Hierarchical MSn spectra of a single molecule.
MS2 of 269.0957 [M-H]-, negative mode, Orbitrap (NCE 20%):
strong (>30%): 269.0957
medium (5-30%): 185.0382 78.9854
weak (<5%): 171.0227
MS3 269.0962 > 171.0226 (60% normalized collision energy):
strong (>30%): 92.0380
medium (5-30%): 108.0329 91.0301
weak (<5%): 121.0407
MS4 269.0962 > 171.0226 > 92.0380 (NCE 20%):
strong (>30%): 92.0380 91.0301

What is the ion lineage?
C12H17N2O3S- -(C6H10O)-> C6H7N2O2S- -(CH3O2S)-> C5H4N2-
Question: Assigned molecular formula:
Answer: C12H18N2O3S
Question: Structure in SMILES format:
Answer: CS(=O)(=O)c1ccc(NCC2(O)CCCC2)nc1
